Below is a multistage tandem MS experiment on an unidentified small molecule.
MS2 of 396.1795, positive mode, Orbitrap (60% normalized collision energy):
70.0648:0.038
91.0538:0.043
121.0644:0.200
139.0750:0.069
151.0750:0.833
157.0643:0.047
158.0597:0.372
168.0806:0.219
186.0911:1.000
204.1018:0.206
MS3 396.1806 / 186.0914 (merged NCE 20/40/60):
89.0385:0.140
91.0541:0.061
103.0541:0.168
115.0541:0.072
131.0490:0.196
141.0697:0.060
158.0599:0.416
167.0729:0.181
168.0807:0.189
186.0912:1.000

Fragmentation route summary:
C23H26NO5+, minus C11H14O4 gives C12H12NO+
1. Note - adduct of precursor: [M+H]+
2. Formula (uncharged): C23H25NO5
3. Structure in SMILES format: COc1ccc(CCC(=O)N2CCCC3(C2)OC(=O)c2ccccc23)c(OC)c1
